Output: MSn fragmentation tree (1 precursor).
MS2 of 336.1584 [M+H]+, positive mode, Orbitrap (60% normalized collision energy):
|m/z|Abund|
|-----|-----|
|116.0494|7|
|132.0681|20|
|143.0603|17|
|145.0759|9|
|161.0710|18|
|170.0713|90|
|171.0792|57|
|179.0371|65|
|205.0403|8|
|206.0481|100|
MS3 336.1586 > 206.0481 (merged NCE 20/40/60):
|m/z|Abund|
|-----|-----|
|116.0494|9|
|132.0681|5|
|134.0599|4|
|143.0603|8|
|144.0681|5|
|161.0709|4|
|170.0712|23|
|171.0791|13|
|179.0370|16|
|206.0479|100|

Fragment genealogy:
C16H23ClN5O+ -(C6H14N2O)-> C10H9ClN3+
FORMULA: C16H22ClN5O
SMILES: O=C(NCc1ccc(C)nc1-n1cc(Cl)cn1)NCC(C)(C)C
